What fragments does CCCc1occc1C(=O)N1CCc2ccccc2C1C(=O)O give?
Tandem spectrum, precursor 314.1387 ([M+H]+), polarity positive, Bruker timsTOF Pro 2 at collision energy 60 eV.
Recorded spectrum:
109.0294 (999)
137.0609 (931)
91.0543 (836)
108.0209 (724)
81.0701 (686)
79.0542 (642)
80.0260 (554)
81.0335 (409)
